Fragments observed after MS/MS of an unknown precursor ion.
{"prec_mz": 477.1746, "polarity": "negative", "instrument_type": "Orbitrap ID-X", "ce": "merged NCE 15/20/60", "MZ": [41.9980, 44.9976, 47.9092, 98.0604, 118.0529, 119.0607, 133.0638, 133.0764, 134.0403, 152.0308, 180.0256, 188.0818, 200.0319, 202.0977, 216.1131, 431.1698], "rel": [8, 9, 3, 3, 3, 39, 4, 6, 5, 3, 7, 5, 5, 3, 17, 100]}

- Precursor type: [M+HCOO]-
- Formula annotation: C22H23F3N4O2
- SMILES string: N(Cc1ccccc1C(F)(F)F)C(=O)Cn1c(C)cc(-c2nnc(C3CCC3)o2)c1C
